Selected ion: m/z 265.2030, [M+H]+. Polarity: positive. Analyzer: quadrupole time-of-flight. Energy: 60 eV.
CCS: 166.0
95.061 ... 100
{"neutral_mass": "264.1950", "candidate_formulas": "C11H25FN4O2 (-1.6 ppm), C14H24N4O (+2.7 ppm), C12H29N2O2P (-3.6 ppm); 6 CHNOPSFCl formulas within 10 ppm", "formula": "C14H24N4O", "fragments": "95.061 C5H7N2+", "groups": "urea, imidazole", "smiles": "CC(C)C(C)N(C(=O)NCc1nccn1C)C1CC1"}
